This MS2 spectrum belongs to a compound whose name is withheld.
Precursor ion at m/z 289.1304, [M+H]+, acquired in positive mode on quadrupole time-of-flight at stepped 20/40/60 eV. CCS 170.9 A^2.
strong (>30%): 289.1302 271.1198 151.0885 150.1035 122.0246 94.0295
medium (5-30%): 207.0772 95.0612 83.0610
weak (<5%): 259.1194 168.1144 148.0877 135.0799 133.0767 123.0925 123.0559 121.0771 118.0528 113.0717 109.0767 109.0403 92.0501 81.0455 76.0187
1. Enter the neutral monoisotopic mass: 288.1222
2. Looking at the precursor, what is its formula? C14H17N4O3+
3. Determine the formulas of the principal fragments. 271.1198 C14H15N4O2+, 207.0772 C10H11N2O3+, 151.0885 C8H11N2O+, 150.1035 C8H12N3+, 122.0246 C6H4NO2+, 95.0612 C5H7N2+, 94.0295 C5H4NO+, 83.0610 C4H7N2+
4. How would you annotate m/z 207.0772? C10H11N2O3+
5. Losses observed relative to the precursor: H2O (water) to 271.1198
6. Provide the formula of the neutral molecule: C14H16N4O3
7. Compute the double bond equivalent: 9
8. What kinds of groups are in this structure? amide, pyridine, pyrazole
9. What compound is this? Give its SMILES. Cn1nccc1C1OCCC1NC(=O)c1cncc(O)c1
